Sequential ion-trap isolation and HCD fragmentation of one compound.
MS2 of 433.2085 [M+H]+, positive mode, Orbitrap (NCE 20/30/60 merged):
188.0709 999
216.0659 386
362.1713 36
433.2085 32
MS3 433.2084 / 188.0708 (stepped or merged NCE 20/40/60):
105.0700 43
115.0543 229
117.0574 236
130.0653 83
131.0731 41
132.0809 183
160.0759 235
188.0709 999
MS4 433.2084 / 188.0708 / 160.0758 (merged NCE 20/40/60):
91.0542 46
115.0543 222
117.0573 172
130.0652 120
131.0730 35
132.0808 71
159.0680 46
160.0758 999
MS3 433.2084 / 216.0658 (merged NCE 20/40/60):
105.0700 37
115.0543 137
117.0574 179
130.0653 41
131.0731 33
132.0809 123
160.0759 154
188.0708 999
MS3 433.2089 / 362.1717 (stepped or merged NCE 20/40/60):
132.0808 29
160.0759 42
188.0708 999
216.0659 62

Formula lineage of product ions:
C21H29N4O6+, minus C10H19N3O4 gives C11H10NO2+, minus CO gives C10H10NO+
C21H29N4O6+, minus C9H19N3O3 gives C12H10NO3+
C21H29N4O6+, minus C3H5NO gives C18H24N3O5+
{"formula": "C21H28N4O6", "name": "D-Ala-Lys-AMCA", "smiles": "Cc1c(CC(=O)NCCCCC(NC(=O)C(C)N)C(=O)O)c(=O)oc2cc(N)ccc12"}
